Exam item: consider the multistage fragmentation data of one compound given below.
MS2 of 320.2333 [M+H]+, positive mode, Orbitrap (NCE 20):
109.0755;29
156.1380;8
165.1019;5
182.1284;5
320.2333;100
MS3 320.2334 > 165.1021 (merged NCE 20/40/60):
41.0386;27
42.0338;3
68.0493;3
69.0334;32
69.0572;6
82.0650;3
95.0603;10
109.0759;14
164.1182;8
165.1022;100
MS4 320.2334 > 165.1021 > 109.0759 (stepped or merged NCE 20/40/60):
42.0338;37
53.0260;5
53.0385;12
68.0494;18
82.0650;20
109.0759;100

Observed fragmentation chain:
C18H30N3O2+ -(C9H17NO)-> C9H13N2O+ -(C3H4O)-> C6H9N2+
formula: C18H29N3O2
smiles: Cc1n[nH]c(C)c1CC(C)C(=O)NC1CCCC12CCOCC2
